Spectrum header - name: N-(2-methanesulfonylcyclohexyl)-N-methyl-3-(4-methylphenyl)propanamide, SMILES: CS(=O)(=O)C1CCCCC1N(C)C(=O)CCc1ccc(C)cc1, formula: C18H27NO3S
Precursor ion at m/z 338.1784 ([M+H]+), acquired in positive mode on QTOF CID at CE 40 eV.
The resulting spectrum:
weak (0-5%): 91.055	79.055	117.071	77.039	81.001
medium (5-30%): 119.087	81.070	194.102
strong (30-100%): 192.106	105.071	112.113
CCS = 176.3
